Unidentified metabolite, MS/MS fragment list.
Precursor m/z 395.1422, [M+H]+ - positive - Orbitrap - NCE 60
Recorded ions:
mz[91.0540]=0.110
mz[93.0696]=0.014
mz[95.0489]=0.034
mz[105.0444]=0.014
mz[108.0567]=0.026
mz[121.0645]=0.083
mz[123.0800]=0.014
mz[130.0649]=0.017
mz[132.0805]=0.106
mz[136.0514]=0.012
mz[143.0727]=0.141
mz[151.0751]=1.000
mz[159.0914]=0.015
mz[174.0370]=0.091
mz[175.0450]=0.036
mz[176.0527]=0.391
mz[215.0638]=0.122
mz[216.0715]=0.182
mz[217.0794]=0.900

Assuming [M+H]+, what neutral mass results? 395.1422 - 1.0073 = 394.1349 Da.
Mass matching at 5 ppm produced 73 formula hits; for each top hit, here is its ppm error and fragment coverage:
C14H18N8O6 0.0 ppm, 100%
C22H22N2O3S -0.5 ppm, 100%
C16H21F3N2O6 -0.6 ppm, 100%
NOTE: C22H22N2O3S and C14H18N8O6 tie on coverage -> reporting C22H22N2O3S (-0.5 ppm, RDBE 13)
Diagnostic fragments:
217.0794 C12H13N2S+, loss of C10H10O3
216.0715 C12H12N2S+, loss of C10H11O3
176.0527 C10H10NS+, loss of C12H13NO3
151.0751 C9H11O2+, loss of C13H12N2OS
143.0727 C10H9N+, loss of C12H14NO3S
Which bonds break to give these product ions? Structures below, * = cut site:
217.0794 *N1CCc2cc(-c3csc(C)n3)ccc21
216.0715 *N1CCc2cc(-c3csc(C)n3)ccc21
176.0527 *c1ccc(-c2csc(C)n2)cc1*
151.0751 *Cc1cc(OC)cc(OC)c1
Identification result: 2-(3,5-DIMETHOXYPHENYL)-1-[5-(2-METHYL-1,3-THIAZOL-4-YL)-2,3-DIHYDRO-1H-INDOL-1-YL]ETHAN-1-ONE (C22H22N2O3S) with SMILES COc1cc(CC(=O)N2CCc3cc(-c4csc(C)n4)ccc32)cc(OC)c1.
